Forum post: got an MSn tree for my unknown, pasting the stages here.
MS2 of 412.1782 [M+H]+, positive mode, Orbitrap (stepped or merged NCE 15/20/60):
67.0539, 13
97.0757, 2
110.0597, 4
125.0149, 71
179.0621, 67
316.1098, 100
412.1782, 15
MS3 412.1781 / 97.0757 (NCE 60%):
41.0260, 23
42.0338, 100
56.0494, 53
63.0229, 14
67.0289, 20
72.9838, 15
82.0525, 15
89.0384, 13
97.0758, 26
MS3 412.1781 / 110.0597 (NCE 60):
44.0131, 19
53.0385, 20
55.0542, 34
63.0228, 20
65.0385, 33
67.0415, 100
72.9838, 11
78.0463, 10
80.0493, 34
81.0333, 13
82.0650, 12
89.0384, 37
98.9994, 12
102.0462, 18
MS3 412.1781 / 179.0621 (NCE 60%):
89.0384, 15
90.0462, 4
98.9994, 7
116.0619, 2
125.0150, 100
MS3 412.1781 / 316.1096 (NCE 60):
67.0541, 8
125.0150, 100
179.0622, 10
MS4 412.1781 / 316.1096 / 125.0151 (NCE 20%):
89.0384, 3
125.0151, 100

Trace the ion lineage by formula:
C23H27ClN3O2+, minus C18H18ClNO2 gives C5H9N2+
C23H27ClN3O2+, minus C17H19ClN2O gives C6H8NO+
C23H27ClN3O2+, minus C12H15N3O2 gives C11H12Cl+
C23H27ClN3O2+, minus C5H8N2 gives C18H19ClNO2+, minus C11H13NO2 gives C7H6Cl+
Formula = C23H26ClN3O2
Smiles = Cc1cc(C)n(C(CNC(=O)C2(c3ccc(Cl)cc3)CCCC2)c2ccco2)n1
